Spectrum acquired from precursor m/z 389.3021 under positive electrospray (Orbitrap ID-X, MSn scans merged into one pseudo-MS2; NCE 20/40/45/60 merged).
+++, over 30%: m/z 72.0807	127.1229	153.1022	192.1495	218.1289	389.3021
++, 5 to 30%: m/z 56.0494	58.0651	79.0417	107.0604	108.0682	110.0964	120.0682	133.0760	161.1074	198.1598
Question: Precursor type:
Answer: [M+H]+
Question: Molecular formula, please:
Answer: C21H36N6O
Question: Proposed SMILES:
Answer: C1CN(CCN(C)C)CCC1NC(=O)NCC1CCN(c2ccncc2)CC1
